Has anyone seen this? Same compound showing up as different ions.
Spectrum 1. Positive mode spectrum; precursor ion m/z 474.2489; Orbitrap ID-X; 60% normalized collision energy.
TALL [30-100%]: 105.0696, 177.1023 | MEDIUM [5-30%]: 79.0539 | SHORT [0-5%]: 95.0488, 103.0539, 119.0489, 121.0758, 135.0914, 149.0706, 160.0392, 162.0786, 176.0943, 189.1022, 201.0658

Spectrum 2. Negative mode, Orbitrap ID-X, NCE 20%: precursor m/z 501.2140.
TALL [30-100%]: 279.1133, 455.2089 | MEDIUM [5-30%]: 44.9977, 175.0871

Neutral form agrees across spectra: 456.2151 from 474.2489 as [M+NH4]+, 456.2158 from 501.2140 as [M+HCOO]-.
formula: C27H28N4O3
fragments: from the [M+HCOO]- precursor, 455.2089 C27H27N4O3-; 279.1133 C17H15N2O2-; 175.0871 C10H11N2O-
smiles: Cc1ccc(CNC(=O)c2cccc(CNC(=O)Nc3ccc4c(c3)CCC(=O)N4C)c2)cc1
